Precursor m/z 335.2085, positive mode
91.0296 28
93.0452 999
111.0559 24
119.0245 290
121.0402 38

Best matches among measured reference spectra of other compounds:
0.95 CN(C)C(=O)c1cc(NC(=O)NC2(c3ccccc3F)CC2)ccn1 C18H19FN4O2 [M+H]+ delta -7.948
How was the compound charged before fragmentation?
[M+H]+
Molecular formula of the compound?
C17H26N4O3
Can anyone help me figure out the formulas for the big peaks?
121.0402 C6H5N2O+, 119.0245 C6H3N2O+, 93.0452 C5H5N2+
What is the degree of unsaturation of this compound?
7
Best-matching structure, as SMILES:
C1C(NC(=O)Nc2ccnc(C(=O)N(C)C)c2)C(C)(C)OC1(C)C
Compound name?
N,N-dimethyl-4-{[(2,2,5,5-tetramethyloxolan-3-yl)carbamoyl]amino}pyridine-2-carboxamide
Which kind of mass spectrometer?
Bruker timsTOF Pro 2
Collision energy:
60 eV
Collision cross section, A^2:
189.9
